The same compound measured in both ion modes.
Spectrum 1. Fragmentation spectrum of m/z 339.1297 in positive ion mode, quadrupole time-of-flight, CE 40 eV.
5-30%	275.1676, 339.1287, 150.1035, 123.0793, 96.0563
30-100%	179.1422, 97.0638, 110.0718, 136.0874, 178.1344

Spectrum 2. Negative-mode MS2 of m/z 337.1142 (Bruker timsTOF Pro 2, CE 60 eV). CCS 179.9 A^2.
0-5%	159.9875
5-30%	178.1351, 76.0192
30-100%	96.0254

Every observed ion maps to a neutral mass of 338.1224 from 339.1297 as [M+H]+; 338.1215 from 337.1142 as [M-H]-.
FORMULA	C15H19FN4O2S
FRAGMENTS	from the [M-H]- precursor, 178.1351 C10H16N3-; 159.9875 C5H3FNO2S-; 96.0254 C5H3FN-; 76.0192 C5H2N-
SMILES	O=S(=O)(Nc1cc(C2CCCCCC2)[nH]n1)c1cncc(F)c1
NAME	N-(5-cycloheptyl-1H-pyrazol-3-yl)-5-fluoropyridine-3-sulfonamide
